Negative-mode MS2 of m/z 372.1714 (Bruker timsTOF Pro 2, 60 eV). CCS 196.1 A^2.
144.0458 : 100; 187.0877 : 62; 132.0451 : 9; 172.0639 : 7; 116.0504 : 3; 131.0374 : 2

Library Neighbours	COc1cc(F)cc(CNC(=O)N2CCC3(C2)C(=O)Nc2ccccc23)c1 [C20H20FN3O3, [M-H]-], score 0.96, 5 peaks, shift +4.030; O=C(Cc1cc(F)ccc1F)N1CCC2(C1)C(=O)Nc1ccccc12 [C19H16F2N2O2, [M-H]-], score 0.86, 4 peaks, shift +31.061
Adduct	[M-H]-
Formula	C23H23N3O2
Fragments	187.0877 C11H11N2O-; 144.0458 C9H6NO-; 132.0451 C8H6NO-
Smiles	O=C(NCC1C2Cc3ccccc3C12)N1CCC2(C1)C(=O)Nc1ccccc12
